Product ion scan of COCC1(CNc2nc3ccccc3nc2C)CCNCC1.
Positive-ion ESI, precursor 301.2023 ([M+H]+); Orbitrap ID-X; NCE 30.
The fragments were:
301.203;214 | 284.176;42 | 269.176;581 | 172.087;102 | 142.123;999 | 110.096;71
